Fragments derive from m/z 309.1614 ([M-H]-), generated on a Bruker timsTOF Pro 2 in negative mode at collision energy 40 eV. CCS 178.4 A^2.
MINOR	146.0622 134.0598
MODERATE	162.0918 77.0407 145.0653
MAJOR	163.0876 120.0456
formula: C19H22N2O2
groups: amide; benzene ring
smiles: CC(CC(=O)NCCNC(=O)c1ccccc1)c1ccccc1
